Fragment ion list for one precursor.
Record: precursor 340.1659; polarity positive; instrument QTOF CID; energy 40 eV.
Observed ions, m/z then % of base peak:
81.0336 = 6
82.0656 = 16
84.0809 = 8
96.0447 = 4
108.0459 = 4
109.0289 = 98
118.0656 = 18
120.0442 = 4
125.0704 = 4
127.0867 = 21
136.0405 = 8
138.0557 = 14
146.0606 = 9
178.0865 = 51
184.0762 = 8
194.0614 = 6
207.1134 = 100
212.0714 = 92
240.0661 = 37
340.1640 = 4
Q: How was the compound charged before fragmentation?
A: [M+H]+
Q: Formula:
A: C19H21N3O3
Q: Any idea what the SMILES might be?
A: NCC1CCN(C(=O)c2occc2CN2C(=O)Cc3ccccc32)C1
